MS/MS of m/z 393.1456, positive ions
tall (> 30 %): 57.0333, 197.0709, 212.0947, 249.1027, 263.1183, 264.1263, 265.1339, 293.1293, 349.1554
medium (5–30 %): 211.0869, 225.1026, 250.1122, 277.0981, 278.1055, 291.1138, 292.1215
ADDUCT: [M+H]+
FORMULA: C22H20N2O5
CLASS: Camptothecins
SMILES: CCc1c2c(nc3ccc(O)cc13)-c1cc3c(c(=O)n1C2)COC(=O)C3(O)CC
NAME: 7-Ethyl-10-hydroxycamptothecin
INSTRUMENT: Orbitrap ID-X
COLLISION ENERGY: 60% (normalized)
